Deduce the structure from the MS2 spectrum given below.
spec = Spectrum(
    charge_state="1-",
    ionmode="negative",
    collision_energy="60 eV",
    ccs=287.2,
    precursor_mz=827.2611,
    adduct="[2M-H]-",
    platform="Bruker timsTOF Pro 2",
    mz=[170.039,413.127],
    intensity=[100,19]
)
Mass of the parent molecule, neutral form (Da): 414.1337
Calculated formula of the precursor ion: C36H41F6N8O4S2-
Determine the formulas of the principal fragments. 170.039 C6H8N3OS-
Note: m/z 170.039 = C6H8N3OS-
Give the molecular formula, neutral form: C18H21F3N4O2S
Double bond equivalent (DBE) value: 9
Functional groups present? urea, benzene ring, trifluoromethyl
Proposed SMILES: N(CC(C)(C)c1ccc(C(F)(F)F)cc1)C(=O)Nc1nnc(C2CCCO2)s1
